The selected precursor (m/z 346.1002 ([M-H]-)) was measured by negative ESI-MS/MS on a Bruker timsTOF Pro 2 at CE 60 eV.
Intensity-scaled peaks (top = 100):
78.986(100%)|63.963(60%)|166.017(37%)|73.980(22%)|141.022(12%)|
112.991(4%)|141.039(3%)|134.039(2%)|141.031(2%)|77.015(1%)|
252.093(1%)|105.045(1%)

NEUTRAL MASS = 347.1070
PRECURSOR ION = C14H21ClN3O3S-
FRAGMENTS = 166.017 C7H5ClN3-, 78.986 CH3O2S-, 63.963 O2S-
FORMULA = C14H22ClN3O3S
RDBE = 5
GROUPS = amide, pyrazole, aryl chloride
SMILES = C(=O)(NCC(CC)(CC)S(C)(=O)=O)c1[nH]nc(C2CC2)c1Cl
